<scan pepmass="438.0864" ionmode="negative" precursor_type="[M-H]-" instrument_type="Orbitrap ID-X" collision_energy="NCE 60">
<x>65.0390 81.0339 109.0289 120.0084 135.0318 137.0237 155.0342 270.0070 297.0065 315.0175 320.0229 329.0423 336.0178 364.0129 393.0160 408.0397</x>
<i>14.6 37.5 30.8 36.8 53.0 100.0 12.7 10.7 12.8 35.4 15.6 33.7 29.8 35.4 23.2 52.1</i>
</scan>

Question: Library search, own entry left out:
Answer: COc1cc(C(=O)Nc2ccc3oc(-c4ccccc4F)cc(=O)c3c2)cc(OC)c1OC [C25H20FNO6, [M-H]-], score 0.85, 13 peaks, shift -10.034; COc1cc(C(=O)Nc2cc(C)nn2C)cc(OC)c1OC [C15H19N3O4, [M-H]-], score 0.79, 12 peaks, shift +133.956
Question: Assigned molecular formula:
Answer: C22H18ClN3O5
Question: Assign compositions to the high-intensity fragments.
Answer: 408.0397 C20H11ClN3O5-; 270.0070 C13H5ClN3O2-
Question: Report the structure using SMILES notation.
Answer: COc1cc(C(=O)Nc2ccc(Cl)c(-c3nc4ncccc4o3)c2)cc(OC)c1OC
